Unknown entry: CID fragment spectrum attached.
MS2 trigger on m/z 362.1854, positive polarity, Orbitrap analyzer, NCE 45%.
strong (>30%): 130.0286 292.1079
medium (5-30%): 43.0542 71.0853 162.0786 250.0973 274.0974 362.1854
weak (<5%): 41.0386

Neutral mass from [M+H]+: 362.1854 - 1.0073 = 361.1781 Da.
Exam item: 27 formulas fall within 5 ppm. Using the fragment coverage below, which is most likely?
C14H27N5O4S -0.7 ppm, 77%
C12H21F2N9O2 -1.4 ppm, 77%
C22H23N3O2 -2.5 ppm, 100%
C13H25FN7O2P -2.8 ppm, 77%
Given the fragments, C22H23N3O2 is the most plausible formula (-2.5 ppm; RDBE 13).
Breaking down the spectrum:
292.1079 C17H14N3O2+, loss of C5H10
274.0974 C17H12N3O+, loss of C5H12O
250.0973 C15H12N3O+, loss of C7H12O
162.0786 C9H10N2O+, loss of C13H14NO
130.0286 C8H4NO+, loss of C14H20N2O
71.0853 C5H11+, loss of C17H13N3O2
43.0542 C3H7+, loss of C19H17N3O2
41.0386 C3H5+, loss of C19H19N3O2
We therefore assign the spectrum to CC(C)CCN1C(=O)CCc2cc(NC(=O)c3ccc(C#N)cc3)ccc21, a compound of formula C22H23N3O2.
